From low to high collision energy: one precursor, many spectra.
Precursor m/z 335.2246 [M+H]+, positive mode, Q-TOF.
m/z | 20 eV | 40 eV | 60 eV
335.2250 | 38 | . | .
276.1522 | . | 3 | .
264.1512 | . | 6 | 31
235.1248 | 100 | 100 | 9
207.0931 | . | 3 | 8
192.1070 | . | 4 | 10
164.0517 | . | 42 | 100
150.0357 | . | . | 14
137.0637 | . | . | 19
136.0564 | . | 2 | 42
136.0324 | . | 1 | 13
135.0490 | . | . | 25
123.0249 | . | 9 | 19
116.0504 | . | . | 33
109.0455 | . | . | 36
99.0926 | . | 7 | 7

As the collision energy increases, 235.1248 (C13H16FN2O+) gives way to 164.0517 (C9H7FNO+) as the dominant ion.
FRAGMENTS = 264.1512 C14H19FN3O+; 235.1248 C13H16FN2O+; 164.0517 C9H7FNO+; 150.0357 C8H5FNO+; 136.0564 C8H7FN+; 135.0490 C8H6FN+; 123.0249 C7H4FO+; 109.0455 C7H6F+
FORMULA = C18H27FN4O
SMILES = CCN1CCN(c2ccc(C(=O)N3CCC(CN)C3)cc2F)CC1
